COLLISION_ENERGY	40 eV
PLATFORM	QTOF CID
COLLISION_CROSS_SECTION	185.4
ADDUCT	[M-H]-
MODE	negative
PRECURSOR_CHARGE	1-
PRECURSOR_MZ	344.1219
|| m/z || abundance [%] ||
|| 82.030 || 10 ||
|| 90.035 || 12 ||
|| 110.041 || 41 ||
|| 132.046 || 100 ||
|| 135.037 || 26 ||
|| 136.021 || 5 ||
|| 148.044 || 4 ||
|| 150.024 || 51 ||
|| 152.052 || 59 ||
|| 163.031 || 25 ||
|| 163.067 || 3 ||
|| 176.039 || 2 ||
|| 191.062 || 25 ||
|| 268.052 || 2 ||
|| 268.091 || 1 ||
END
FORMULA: C18H17F2N3O2
SMILES: CC(=O)Nc1ccc(F)c(C(=O)Nc2ccc(F)cc2NC2CC2)c1
